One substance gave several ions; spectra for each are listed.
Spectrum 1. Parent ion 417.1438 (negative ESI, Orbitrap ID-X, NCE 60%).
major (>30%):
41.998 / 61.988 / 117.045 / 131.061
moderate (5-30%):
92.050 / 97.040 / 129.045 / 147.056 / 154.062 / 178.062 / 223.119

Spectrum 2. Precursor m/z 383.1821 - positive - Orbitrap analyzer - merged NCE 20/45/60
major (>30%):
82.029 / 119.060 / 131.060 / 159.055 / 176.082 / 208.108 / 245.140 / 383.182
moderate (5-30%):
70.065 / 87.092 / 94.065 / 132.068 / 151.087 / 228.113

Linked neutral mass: 382.1744 from 417.1438 as [M+Cl]-, 382.1748 from 383.1821 as [M+H]+
formula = C19H22N6O3
fragments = from the [M+Cl]- precursor, 223.119 C10H15N4O2-; 154.062 C6H8N3O2-; 131.061 C8H7N2-; 117.045 C7H5N2-; 41.998 CNO-
smiles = c1(=O)n(C)c(N2CCC(NC(=O)Cn3cnc4ccccc43)C2)cc(=O)n1C
